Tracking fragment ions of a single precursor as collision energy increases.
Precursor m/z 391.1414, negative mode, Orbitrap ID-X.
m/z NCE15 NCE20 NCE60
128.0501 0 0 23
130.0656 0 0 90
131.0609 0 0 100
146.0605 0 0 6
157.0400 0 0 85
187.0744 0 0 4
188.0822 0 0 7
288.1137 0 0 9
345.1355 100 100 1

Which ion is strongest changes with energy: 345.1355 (C20H17N4O2-) at the low end, 131.0609 (C8H7N2-) at the high end.
Q: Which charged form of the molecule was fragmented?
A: [M+HCOO]-
Q: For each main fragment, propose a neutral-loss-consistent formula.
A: 345.1355 C20H17N4O2-, 157.0400 C9H5N2O-, 131.0609 C8H7N2-, 130.0656 C9H8N-, 128.0501 C9H6N-
Q: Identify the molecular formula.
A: C20H18N4O2
Q: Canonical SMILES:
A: CNC(=O)c1cc2cc(NC(=O)Cc3c[nH]c4ccccc34)ccc2[nH]1
